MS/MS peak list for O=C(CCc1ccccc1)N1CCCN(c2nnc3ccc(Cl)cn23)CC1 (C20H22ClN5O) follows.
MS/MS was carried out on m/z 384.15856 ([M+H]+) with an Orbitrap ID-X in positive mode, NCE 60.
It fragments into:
252.10123 999 C11H15ClN5+
224.06995 49 C9H11ClN5+
209.05875 219 C9H10ClN4+
195.04300 188 C8H8ClN4+
181.02728 103 C7H6ClN4+
169.02733 59 C6H6ClN4+
133.07575 53 C8H9N2+
133.06442 404 C9H9O+
127.00534 219
105.06948 199 C8H9+
91.05383 41 C7H7+
58.06485 63 C3H8N+
